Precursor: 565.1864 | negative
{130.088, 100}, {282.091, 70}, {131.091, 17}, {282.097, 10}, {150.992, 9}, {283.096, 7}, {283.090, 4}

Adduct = [2M-H]-
Formula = C14H18ClNO3
Rdbe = 6
Smiles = CCC(C)(CC(=O)O)NC(=O)Cc1cccc(Cl)c1
Instrument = Bruker timsTOF Pro 2
Collision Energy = 40 eV
Ccs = 235.1
